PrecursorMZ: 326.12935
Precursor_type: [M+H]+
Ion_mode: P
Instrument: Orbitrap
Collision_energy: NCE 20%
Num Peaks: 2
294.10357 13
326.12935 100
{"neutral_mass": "325.1227", "fragments": "294.10357 C17H13FN3O+", "neutral_losses": "CH4O (methanol) to 294.10357", "formula": "C18H16FN3O2", "smiles": "COC(=O)c1cnc2nc(C)ccc2c1Nc1cc(F)ccc1C"}
